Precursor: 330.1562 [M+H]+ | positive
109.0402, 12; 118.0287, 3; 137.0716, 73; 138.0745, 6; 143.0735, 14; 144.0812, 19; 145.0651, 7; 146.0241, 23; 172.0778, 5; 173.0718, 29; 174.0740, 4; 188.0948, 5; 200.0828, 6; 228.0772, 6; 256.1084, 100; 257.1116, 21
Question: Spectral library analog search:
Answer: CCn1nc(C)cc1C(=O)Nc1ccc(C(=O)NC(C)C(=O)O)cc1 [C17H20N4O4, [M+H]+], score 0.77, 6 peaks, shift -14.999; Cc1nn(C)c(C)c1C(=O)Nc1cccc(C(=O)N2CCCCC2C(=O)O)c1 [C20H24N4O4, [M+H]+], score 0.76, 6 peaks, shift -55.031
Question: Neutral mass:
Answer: 329.1488
Question: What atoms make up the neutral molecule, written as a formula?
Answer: C16H19N5O3
Question: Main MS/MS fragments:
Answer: 256.1084 C14H14N3O2+, 228.0772 C12H10N3O2+, 200.0828 C11H10N3O+, 146.0241 C8H4NO2+, 137.0716 C7H9N2O+, 118.0287 C7H4NO+, 109.0402 C5H5N2O+
Question: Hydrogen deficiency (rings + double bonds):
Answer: 10
Question: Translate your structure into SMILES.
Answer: CCn1nc(C)cc1C(=O)Nc1cccc(C(=O)NCC(N)=O)c1
Question: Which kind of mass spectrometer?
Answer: Bruker timsTOF Pro 2
Question: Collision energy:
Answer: 40 eV
Question: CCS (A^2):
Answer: 167.2
